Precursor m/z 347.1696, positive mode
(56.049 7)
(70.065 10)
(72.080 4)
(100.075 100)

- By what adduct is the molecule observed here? [M+H]+
- Calculate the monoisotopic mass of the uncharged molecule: 346.1617
- Formula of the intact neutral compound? C15H21F3N4O2
- Canonical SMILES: O=C(CN1CCOCC1)N1CCC(n2ccc(C(F)(F)F)n2)CC1
- Instrument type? Orbitrap ID-X
- Energy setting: NCE 60%
